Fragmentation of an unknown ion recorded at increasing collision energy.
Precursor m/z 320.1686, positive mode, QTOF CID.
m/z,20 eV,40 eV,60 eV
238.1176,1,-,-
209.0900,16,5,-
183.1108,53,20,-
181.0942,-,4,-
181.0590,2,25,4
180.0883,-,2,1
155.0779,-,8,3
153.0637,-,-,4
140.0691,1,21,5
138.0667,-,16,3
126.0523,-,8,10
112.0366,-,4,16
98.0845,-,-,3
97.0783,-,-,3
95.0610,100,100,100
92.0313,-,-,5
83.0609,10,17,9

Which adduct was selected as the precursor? [M+H]+
Q: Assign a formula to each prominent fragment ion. 209.0900 C8H12F3N2O+, 183.1108 C7H14F3N2+, 181.0590 C6H8F3N2O+, 140.0691 C5H9F3N+, 138.0667 C6H8N3O+, 126.0523 C4H7F3N+, 112.0366 C3H5F3N+, 83.0609 C4H7N2+
Which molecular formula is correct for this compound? C13H20F3N5O
Molecular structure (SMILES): c1nn(C)cc1CNC(=O)N1CCCN(CC(F)(F)F)CC1
Identity: N-[(1-methyl-1H-pyrazol-4-yl)methyl]-4-(2,2,2-trifluoroethyl)-1,4-diazepane-1-carboxamide
